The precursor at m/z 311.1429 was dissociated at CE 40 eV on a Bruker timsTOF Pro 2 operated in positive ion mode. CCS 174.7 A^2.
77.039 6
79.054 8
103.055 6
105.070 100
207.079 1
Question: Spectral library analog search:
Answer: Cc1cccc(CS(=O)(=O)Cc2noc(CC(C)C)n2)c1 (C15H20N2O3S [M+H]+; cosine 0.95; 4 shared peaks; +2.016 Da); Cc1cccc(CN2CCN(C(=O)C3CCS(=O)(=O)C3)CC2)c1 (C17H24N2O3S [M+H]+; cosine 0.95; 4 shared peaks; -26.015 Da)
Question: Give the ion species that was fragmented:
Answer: [M+H]+
Question: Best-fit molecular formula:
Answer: C15H22N2O3S
Question: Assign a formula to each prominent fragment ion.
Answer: 105.070 C8H9+, 103.055 C8H7+, 79.054 C6H7+
Question: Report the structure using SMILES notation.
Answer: CC(c1ccccc1)N(C)CC(=O)NC1CCS(=O)(=O)C1
